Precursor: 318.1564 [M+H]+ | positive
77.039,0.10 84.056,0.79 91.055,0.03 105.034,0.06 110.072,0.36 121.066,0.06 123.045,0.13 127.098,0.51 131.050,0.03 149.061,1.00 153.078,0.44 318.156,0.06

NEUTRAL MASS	317.1488
FORMULA	C15H19N5O3
FRAGMENTS	153.078 C6H9N4O+; 149.061 C9H9O2+; 127.098 C5H11N4+; 110.072 C5H8N3+; 84.056 C3H6N3+
DIAGNOSTIC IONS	91.055 = benzyl/tropylium; 77.039 = phenyl
SMILES	CC(NC(=O)NCc1ccc2c(c1)OCCO2)c1nncn1C
INSTRUMENT	Bruker timsTOF Pro 2
COLLISION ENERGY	stepped 20/40/60 eV
CCS	172.4
